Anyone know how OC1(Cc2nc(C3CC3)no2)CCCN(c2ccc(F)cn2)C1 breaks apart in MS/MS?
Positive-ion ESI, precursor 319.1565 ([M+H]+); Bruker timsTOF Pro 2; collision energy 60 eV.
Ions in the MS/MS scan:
strong (>30%): 96.0251 125.0518 149.0517 151.0672 163.0671 175.0676 191.0990
medium (5-30%): 76.0191 77.0401 94.0657 113.0519 123.0359 135.0485 137.0515 162.0597 165.0840 176.0747 177.0827 189.0829
Ion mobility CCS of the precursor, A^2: 171.4
